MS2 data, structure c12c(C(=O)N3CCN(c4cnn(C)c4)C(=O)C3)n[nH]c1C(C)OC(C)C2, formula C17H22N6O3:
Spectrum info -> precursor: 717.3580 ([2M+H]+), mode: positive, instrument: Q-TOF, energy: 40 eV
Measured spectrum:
strong (>30%): 359.1821 [C17H23N6O3+]
weak (<5%): 96.0802 112.0870 [C5H10N3+] 161.0735 179.0845 180.0880
